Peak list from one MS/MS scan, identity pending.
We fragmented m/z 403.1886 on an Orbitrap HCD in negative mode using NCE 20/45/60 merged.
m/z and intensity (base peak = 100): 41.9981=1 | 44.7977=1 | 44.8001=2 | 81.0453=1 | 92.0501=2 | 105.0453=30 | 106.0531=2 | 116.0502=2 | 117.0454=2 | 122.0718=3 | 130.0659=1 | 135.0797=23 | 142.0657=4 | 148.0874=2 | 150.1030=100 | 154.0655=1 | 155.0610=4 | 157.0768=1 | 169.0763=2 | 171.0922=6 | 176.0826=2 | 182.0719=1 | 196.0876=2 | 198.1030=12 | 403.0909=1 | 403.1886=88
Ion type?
[M-H]-
Elemental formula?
C22H24N6O2
Molecular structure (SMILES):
Cn1nc2c(c1NC(=O)C(=O)N1CCc3c(cnn3-c3ccccc3)C1)CCCC2
